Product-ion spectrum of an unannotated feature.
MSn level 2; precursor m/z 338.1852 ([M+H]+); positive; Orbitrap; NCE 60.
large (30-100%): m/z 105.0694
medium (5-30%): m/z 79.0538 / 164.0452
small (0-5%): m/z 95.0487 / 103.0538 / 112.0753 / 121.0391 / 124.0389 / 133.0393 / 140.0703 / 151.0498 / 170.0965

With [M+H]+ as the ion type, we get M = 338.1852 - 1.0073 = 337.1779.
Filtering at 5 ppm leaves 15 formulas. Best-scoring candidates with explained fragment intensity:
C15H24ClN7 -0.7 ppm, 87%
C13H20FN9O +1.3 ppm, 90%
C10H21F2N9O2 -2.1 ppm, 89%
C20H23N3O2 -3.3 ppm, 100%
C11H25FN7O2P -3.6 ppm, 89%
A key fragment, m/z 164.0452, matches C7H6N3O2+ derived from C20H23N3O2 and has no counterpart in C13H20FN9O.
Fragment-based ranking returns C20H23N3O2; error = -3.3 ppm, RDBE = 11.
Fragment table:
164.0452 C7H6N3O2+, loss of C13H18
105.0694 C8H9+, loss of C12H15N3O2
79.0538 C6H7+, loss of C14H17N3O2
Fragments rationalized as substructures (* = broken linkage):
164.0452 *n1c(=O)c2cccnc2n(*)c1=O
105.0694 *Cc1ccc(C)cc1
79.0538 *c1ccc(*)cc1
The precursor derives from 3-(3-methylbutyl)-1-[(4-methylphenyl)methyl]-1H,2H,3H,4H-pyrido[2,3-d]pyrimidine-2,4-dione (C20H23N3O2), SMILES Cc1ccc(Cn2c(=O)n(CCC(C)C)c(=O)c3cccnc32)cc1.
